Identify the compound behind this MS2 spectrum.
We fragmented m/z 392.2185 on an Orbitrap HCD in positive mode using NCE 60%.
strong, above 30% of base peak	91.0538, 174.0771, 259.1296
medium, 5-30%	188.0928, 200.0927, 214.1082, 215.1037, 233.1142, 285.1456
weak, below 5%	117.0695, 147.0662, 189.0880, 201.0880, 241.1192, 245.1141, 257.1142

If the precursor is [M+H]+, then M = 392.2185 - 1.0073 = 391.2112 Da.
The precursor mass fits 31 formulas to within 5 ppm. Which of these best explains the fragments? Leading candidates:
C17H30FN3O6 -1.6 ppm, 74%
C21H25N7O -2.1 ppm, 100%
C23H28F3NO -2.7 ppm, 74%
C18H34NO6P -2.9 ppm, 68%
Consensus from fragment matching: C21H25N7O (-2.1 ppm error, RDBE 13).
Annotated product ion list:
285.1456 C14H17N6O+, loss of C7H9N
259.1296 C12H15N6O+, loss of C9H11N
188.0928 C9H10N5+, loss of C12H16N2O
174.0771 C8H8N5+, loss of C13H18N2O
91.0538 C7H7+, loss of C14H19N7O; benzyl/tropylium
Fragment-to-structure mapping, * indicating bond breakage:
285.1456 *CCN(CC*)c1nc(N2CCOCC2)c2nccnc2n1
91.0538 *Cc1ccccc1
Record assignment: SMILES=c1ccc(CN2CCN(c3nc(N4CCOCC4)c4nccnc4n3)CC2)cc1; formula=C21H25N7O
